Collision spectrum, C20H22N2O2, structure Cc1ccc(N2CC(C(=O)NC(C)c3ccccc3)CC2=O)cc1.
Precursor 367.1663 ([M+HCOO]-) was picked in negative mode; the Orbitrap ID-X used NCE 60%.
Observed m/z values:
44.9976,"100";
97.0163,"9" <C4H3NO2->;
118.0652,"3" <C8H8N->;
174.0916,"14" <C11H12NO->;
202.0863,"30" <C12H12NO2->
